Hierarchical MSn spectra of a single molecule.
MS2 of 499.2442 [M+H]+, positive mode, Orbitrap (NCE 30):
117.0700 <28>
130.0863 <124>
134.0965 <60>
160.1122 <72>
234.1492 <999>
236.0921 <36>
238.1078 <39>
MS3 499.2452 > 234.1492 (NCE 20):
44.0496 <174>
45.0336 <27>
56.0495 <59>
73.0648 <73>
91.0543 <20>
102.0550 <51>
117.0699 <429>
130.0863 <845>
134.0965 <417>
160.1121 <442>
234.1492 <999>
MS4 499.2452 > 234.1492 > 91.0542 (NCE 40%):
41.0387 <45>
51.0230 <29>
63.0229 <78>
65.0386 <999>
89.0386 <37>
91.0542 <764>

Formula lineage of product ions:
C27H35N2O7+ -(C13H15NO5)-> C14H20NO2+ -(C7H13NO2)-> C7H7+
FORMULA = C27H34N2O7
SMILES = CCOC(=O)C(CCc1ccccc1)NC(C)C(=O)N1Cc2cc(OC)c(OC)cc2CC1C(=O)O
NAME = Moexipril
